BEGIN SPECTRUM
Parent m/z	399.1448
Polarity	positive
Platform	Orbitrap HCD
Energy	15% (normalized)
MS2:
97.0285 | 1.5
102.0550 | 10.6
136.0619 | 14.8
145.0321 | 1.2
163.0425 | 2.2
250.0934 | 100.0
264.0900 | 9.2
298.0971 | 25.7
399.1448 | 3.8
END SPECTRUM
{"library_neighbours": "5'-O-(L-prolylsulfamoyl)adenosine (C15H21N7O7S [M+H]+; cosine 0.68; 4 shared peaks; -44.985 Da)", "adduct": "[M]+", "formula": "C15H23N6O5S+", "fragments": "298.0971 C11H16N5O3S+; 250.0934 C10H12N5O3+; 136.0619 C5H6N5+", "class": "5-deoxy-5-thionucleosides", "np_class": "Carbohydrates; Nucleosides; Purine nucleos(t)ides", "name": "S-adenosyl-L-methionine", "smiles": "[S+](C)(CCC(N)C(=O)O)CC1OC(n2cnc3c(N)ncnc32)C(O)C1O", "reported_from": "Homo sapiens, Arabidopsis thaliana"}
